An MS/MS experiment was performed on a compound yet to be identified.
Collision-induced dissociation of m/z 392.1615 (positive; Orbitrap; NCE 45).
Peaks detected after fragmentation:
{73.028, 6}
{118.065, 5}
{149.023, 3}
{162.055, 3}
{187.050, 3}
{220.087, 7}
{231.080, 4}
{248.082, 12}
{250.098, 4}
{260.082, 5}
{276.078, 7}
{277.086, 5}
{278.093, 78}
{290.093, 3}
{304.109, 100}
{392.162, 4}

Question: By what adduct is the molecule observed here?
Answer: [M+H]+
Question: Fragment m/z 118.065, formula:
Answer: C8H8N+
Question: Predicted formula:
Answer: C22H21N3O4
Question: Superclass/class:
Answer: Diazanaphthalenes / Benzodiazines
Question: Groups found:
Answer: aniline nitrogen; benzene ring; pyrimidine; alkyne
Question: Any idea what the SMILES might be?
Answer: C#Cc1cccc(Nc2ncnc3cc4c(cc23)OCCOCCOCCO4)c1
Question: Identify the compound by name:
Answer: Icotinib
